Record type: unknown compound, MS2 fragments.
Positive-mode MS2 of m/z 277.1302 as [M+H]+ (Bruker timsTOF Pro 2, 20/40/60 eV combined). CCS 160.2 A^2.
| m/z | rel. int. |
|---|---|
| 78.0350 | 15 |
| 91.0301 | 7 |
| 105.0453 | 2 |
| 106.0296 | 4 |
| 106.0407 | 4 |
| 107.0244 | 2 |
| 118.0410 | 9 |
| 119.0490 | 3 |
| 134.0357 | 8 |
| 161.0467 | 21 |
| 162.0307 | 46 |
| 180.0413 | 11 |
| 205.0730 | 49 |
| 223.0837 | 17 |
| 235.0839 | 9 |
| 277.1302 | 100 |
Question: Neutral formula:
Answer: C13H16N4O3
Question: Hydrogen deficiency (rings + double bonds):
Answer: 8
Question: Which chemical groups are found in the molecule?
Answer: amide, pyridine
Question: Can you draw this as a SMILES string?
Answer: CC1CCOCCN1C(=O)c1cccn2c(=O)[nH]nc12
Question: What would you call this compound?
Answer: 8-(5-methyl-1,4-oxazepane-4-carbonyl)-2H,3H-[1,2,4]triazolo[4,3-a]pyridin-3-one
